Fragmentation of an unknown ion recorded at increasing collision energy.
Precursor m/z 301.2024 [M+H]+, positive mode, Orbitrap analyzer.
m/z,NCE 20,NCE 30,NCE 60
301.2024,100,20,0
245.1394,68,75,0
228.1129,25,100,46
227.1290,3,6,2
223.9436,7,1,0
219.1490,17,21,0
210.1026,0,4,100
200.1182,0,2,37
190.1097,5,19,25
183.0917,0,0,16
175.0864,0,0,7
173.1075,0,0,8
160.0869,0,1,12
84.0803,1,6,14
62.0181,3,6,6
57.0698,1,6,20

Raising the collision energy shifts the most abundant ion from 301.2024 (C17H25N4O+) to 210.1026 (C13H12N3+).
Question: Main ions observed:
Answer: 245.1394 C13H17N4O+; 228.1129 C13H14N3O+; 210.1026 C13H12N3+; 200.1182 C12H14N3+; 183.0917 C12H11N2+; 160.0869 C9H10N3+; 84.0803 C5H10N+; 57.0698 C4H9+
Question: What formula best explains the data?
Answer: C17H24N4O
Question: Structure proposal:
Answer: Cc1cc(C)c(C#N)c(N2CCC(C(=O)NC(C)(C)C)C2)n1
Question: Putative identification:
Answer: N-tert-butyl-1-(3-cyano-4,6-dimethylpyridin-2-yl)pyrrolidine-3-carboxamide
